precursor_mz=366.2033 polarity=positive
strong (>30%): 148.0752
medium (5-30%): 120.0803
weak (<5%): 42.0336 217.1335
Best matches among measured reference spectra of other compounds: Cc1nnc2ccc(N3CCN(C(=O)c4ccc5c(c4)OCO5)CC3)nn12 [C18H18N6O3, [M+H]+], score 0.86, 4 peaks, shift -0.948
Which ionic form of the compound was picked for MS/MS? [M+H]+
Candidate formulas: C15H28FN3O6 (-0.5 ppm), C19H23N7O (-1.1 ppm), C16H29F2N3O2S (+3.2 ppm), C13H28ClN7O3 (+5.0 ppm); 21 CHNOPSFCl formulas within 5 ppm
Suggest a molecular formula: C19H23N7O
Annotated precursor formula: C19H24N7O+
Assign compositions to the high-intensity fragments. 148.0752 C9H10NO+; 120.0803 C8H10N+
Contained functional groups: amide, aniline nitrogen, benzene ring, piperazine, pyrimidine
Name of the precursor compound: N,N-DIMETHYL-4-(4-{5-METHYL-[1,2,4]TRIAZOLO[4,3-A]PYRIMIDIN-7-YL}PIPERAZINE-1-CARBONYL)ANILINE
Proposed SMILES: Cc1cc(N2CCN(C(=O)c3ccc(N(C)C)cc3)CC2)nc2nncn12
Which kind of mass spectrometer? Orbitrap ID-X
Which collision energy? NCE 60%
